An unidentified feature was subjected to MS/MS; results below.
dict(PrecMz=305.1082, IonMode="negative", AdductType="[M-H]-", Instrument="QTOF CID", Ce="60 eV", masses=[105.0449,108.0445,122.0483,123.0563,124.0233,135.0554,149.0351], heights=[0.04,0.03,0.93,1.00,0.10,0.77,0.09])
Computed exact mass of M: 306.1150. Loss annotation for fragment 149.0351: C7H12N2S. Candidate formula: C14H18N4O2S. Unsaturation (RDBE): 8. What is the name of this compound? 3-[2-(5-methyl-1,3-thiazol-2-yl)propyl]-1-(5-methyl-6-oxo-1,6-dihydropyridin-3-yl)urea. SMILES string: Cc1cc(NC(=O)NCC(C)c2ncc(C)s2)c[nH]c1=O.
